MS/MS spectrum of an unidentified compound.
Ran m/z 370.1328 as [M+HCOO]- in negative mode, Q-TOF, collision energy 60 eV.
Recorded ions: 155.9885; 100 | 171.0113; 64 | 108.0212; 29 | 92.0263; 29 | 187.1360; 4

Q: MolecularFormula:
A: C16H23NO4S
Q: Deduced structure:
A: CS(=O)(=O)c1ccc(OCC(=O)NC2CCCCCC2)cc1
Q: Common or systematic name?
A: N-cycloheptyl-2-(4-methanesulfonylphenoxy)acetamide
